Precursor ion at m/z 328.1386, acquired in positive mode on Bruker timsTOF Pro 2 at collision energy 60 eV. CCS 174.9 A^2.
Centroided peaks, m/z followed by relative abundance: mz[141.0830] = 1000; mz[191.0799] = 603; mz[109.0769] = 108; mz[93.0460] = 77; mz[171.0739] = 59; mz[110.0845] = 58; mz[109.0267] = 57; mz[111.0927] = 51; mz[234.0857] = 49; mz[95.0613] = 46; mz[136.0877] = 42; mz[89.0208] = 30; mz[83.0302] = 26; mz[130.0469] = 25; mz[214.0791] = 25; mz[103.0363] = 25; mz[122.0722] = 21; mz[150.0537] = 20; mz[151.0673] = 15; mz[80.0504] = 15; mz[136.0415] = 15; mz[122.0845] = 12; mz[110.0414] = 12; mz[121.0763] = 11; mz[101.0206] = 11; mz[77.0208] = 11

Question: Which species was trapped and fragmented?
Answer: [M+H]+
Question: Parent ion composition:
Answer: C14H17F3N5O+
Question: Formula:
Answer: C14H16F3N5O
Question: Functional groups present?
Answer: amide; pyrazole; trifluoromethyl
Question: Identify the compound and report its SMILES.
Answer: Cc1cnc(C(=O)NC(c2c(C)nn(C)c2C)C(F)(F)F)cn1
